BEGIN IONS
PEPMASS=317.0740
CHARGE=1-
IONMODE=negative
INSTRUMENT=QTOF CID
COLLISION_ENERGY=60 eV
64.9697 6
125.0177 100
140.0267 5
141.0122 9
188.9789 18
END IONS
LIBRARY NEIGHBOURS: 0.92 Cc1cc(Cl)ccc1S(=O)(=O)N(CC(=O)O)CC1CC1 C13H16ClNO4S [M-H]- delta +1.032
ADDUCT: [M-H]-
CANDIDATE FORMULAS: C12H16F5O2P (+1.5 ppm), C13H19ClN2O3S (+2.5 ppm), C11H15F5N2OS (-3.9 ppm), C13H16ClFN2O4 (+9.5 ppm); 75 CHNOPSFCl formulas within 10 ppm
FORMULA: C13H19ClN2O3S
PRECURSOR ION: C13H18ClN2O3S-
FRAGMENTS: 188.9789 C7H6ClO2S-, 64.9697 HO2S-
GROUPS: tertiary amine, sulfonamide, benzene ring, morpholine, aryl chloride
SMILES: Cc1cc(S(=O)(=O)NCCN2CCOCC2)ccc1Cl
